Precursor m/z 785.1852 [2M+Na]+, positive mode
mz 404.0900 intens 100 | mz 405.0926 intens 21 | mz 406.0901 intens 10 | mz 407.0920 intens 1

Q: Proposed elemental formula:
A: C16H19N3O6S
Q: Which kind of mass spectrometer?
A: Bruker timsTOF Pro 2
Q: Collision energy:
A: 20 eV
Q: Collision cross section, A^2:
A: 257.4
